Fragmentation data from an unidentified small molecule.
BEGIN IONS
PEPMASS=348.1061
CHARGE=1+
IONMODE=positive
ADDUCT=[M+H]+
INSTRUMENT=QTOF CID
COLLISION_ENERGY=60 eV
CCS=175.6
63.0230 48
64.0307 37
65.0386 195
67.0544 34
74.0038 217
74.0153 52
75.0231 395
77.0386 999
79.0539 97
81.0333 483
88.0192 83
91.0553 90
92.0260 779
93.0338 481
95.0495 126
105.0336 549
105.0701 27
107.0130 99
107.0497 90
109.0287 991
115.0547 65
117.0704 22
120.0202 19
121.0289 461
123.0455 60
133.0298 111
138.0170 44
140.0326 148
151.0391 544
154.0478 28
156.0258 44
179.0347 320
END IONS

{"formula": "C15H16F3NO5", "smiles": "CC1CN(C(=O)c2cccc(OCC(=O)O)c2)CC(C(F)(F)F)O1", "name": "2-{3-[2-methyl-6-(trifluoromethyl)morpholine-4-carbonyl]phenoxy}acetic acid"}
